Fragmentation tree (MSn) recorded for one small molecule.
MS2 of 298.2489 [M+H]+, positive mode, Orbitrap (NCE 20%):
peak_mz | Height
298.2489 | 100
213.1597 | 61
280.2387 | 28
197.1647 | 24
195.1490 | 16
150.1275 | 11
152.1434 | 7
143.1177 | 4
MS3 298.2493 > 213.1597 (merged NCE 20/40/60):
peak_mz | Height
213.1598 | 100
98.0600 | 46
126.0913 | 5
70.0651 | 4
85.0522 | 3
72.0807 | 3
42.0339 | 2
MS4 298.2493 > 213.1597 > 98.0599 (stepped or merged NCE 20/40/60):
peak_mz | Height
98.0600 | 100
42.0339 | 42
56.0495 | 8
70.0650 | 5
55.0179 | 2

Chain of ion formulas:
C16H32N3O2+ -(C5H11N)-> C11H21N2O2+ -(C6H13NO)-> C5H8NO+
FORMULA: C16H31N3O2
SMILES: CC(C)NC(=O)CN1CCC(O)(CN2CCCCC2)CC1
